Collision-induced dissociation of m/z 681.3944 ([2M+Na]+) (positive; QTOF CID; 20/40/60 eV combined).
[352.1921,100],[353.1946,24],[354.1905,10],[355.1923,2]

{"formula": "C17H31NO3S", "rdbe": "3"}
